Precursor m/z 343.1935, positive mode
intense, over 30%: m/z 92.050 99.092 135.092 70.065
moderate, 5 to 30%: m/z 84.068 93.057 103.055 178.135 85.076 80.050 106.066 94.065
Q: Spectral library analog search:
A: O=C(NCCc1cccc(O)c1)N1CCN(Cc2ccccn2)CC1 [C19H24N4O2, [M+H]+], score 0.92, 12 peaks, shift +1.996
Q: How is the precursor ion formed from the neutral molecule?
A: [M+H]+
Q: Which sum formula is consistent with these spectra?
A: C19H23FN4O
Q: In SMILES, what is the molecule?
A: O=C(NCCc1ccccc1F)N1CCN(Cc2ccccn2)CC1
Q: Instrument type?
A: Bruker timsTOF Pro 2
Q: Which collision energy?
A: 60 eV
Q: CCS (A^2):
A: 173.4
